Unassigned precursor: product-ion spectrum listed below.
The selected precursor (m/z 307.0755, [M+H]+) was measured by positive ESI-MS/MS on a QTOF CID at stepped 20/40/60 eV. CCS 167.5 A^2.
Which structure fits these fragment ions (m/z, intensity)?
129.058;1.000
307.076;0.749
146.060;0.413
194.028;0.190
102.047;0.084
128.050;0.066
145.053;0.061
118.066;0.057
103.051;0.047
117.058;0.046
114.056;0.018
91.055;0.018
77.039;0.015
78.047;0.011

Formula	C14H14N2O4S
Rdbe	9
Groups	carboxylic acid; sulfonamide; benzene ring; pyridine; pyrrolidine
Smiles	c1cc2c(S(=O)(=O)N3CCC(C(=O)O)C3)cccc2cn1
